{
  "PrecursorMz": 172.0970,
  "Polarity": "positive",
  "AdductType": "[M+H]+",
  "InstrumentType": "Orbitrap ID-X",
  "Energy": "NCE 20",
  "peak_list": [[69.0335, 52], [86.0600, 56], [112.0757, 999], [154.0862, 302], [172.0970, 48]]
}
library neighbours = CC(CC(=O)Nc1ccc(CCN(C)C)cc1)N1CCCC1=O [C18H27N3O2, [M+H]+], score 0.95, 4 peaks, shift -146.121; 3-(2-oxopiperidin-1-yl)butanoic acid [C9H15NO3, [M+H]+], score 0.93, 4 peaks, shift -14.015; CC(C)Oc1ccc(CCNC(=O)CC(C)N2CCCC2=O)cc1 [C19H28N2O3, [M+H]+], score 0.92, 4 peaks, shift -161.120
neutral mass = 171.0895
candidate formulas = C8H13NO3 (+1.1 ppm)
formula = C8H13NO3
fragments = 154.0862 C8H12NO2+, 112.0757 C6H10NO+, 86.0600 C4H8NO+
name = 3-(2-oxopyrrolidin-1-yl)butanoic acid
smiles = CC(CC(=O)O)N1CCCC1=O
